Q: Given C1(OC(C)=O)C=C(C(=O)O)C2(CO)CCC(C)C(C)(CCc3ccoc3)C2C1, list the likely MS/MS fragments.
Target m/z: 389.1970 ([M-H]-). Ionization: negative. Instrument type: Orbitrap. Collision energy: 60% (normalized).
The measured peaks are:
299.164 420; 255.174 999; 253.158 77; 187.112 87; 117.071 259; 91.055 76; 59.013 581
